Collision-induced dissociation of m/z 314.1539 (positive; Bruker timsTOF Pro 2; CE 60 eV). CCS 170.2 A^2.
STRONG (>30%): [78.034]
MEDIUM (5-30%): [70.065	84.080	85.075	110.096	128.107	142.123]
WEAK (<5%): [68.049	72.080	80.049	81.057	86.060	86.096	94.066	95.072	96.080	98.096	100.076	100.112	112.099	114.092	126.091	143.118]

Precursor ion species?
[M+H]+
Which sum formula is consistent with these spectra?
C14H23N3O3S
Molecular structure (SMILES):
c1ccncc1S(=O)(=O)N(C)CCN1CC(C)OC(C)C1
